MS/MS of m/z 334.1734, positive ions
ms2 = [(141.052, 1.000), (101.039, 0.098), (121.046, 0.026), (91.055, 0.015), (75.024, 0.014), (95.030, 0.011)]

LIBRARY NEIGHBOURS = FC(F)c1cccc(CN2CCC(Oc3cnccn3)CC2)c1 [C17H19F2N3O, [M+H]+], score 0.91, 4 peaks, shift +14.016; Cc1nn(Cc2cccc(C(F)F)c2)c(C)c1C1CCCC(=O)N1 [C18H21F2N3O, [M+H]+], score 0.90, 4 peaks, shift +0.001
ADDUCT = [M+H]+
CANDIDATE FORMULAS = C9H24FN5O7 (+0.4 ppm), C18H21F2N3O (+2.6 ppm), C18H24FN3S (-4.1 ppm), C10H25F2N5O3S (+4.5 ppm), C11H26F2N3O4P (+9.7 ppm); 32 CHNOPSFCl formulas within 10 ppm
FORMULA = C18H21F2N3O
PRECURSOR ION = C18H22F2N3O+
FRAGMENTS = 141.052 C8H7F2+
RDBE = 9
SMILES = CCc1nnc(C23CCC2CCN3Cc2c(F)ccc(C)c2F)o1
INSTRUMENT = Bruker timsTOF Pro 2
COLLISION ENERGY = 60 eV
CCS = 172.3
